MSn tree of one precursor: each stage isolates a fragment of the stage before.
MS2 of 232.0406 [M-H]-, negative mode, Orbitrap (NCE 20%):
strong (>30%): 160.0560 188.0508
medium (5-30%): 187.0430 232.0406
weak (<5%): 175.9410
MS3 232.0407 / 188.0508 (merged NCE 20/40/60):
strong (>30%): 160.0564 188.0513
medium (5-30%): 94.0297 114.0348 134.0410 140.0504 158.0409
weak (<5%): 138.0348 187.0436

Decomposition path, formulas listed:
C12H7FNO3-, minus CO2 gives C11H7FNO-
FORMULA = C12H8FNO3
SMILES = c1(C(=O)O)ccc(=O)n(-c2ccc(F)cc2)c1
NAME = 1-(4-fluorophenyl)-6-oxo-1,6-dihydropyridine-3-carboxylic acid
